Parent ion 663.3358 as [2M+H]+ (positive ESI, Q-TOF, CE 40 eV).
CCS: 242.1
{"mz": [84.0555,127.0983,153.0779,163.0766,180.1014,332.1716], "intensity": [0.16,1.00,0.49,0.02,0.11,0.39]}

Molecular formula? C16H21N5O3. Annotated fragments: 332.1716 C16H22N5O3+, 180.1014 C10H14NO2+, 153.0779 C6H9N4O+, 127.0983 C5H11N4+, 84.0555 C3H6N3+. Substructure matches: urea; benzene ring. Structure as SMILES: CC(NC(=O)NCCc1ccc2c(c1)OCCO2)c1nncn1C. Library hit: 1-[2-(2,3-dihydro-1,4-benzodioxin-6-yl)ethyl]-3-[1-(4-methyl-4H-1,2,4-triazol-3-yl)ethyl]urea.
